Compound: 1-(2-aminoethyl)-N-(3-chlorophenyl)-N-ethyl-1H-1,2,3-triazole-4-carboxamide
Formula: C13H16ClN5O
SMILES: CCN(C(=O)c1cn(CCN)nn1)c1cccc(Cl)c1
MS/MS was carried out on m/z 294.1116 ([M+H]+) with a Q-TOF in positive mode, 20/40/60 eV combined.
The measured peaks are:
big peaks | 201.102 171.056 71.061
mid-size peaks | 214.110 188.095 173.073 172.064 111.056
